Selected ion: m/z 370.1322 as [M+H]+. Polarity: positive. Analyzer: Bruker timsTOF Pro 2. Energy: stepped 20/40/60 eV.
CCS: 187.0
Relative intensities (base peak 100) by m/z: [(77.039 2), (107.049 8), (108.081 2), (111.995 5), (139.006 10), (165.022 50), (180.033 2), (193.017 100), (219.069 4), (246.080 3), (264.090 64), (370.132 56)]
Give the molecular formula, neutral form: C20H20ClN3O2
Annotated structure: CC1(C)CN(Cc2cc(=O)n3cc(Cl)ccc3n2)Cc2ccccc2O1
